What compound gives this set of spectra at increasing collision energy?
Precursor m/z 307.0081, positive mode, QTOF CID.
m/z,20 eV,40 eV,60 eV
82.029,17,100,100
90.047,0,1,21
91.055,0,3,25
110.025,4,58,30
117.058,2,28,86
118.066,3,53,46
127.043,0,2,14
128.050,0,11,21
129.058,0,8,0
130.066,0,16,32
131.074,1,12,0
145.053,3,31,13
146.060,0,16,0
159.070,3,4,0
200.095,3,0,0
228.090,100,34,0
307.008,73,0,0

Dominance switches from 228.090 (C13H12N2O2+) to 82.029 (C4H4NO+) across the collision energy range.
Question: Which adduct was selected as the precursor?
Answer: [M+H]+
Question: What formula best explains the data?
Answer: C13H11BrN2O2
Question: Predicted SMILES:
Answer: Cc1cc(C(=O)N2CCc3ccc(Br)cc32)on1
